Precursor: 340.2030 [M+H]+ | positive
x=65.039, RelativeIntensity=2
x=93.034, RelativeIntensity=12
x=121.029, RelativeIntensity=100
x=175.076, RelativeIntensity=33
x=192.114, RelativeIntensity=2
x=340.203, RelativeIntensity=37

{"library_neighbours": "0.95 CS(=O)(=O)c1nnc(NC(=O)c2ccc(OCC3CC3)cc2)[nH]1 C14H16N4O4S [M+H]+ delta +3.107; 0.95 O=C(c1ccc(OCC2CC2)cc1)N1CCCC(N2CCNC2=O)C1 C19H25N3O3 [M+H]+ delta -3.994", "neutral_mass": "339.1947", "formula": "C20H25N3O2", "fragments": "175.076 C11H11O2+, 121.029 C7H5O2+, 93.034 C6H5O+", "smiles": "Cc1cc(C2CCCN(C(=O)c3ccc(OCC4CC4)cc3)C2)n[nH]1", "instrument": "Bruker timsTOF Pro 2", "collision_energy": "stepped 20/40/60 eV", "ccs": "190.7"}
